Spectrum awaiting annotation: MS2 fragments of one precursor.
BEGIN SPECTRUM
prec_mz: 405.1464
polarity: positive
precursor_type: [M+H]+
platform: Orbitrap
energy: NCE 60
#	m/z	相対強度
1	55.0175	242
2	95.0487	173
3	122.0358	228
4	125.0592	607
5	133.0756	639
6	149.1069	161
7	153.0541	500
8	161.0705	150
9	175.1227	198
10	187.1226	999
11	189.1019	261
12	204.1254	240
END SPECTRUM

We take [M+H]+, so the intact neutral weighs 405.1464 - 1.0073 = 404.1391 Da.
Mass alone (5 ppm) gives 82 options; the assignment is C20H24N2O5S, error -3.6 ppm, RDBE 10.
Breaking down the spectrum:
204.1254 C12H16N2O+, loss of C8H9O4S
189.1019 C11H13N2O+, loss of C9H12O4S
187.1226 C12H15N2+, loss of C8H10O5S
175.1227 C11H15N2+, loss of C9H10O5S
133.0756 C8H9N2+, loss of C12H16O5S
125.0592 C7H9O2+, loss of C13H16N2O3S
122.0358 C7H6O2+, loss of C13H19N2O3S
95.0487 C6H7O+, loss of C14H18N2O4S
55.0175 C3H3O+, loss of C17H22N2O4S
Pieces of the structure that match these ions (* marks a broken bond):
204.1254 *Nc1ccc(C)c(N2CCCCC2=O)c1
189.1019 *Nc1ccc(*)c(N2CCCCC2=O)c1
55.0175 *CCC(*)=O
Spectrum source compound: COc1ccc(S(=O)(=O)Nc2ccc(C)c(N3CCCCC3=O)c2)c(OC)c1, C20H24N2O5S.
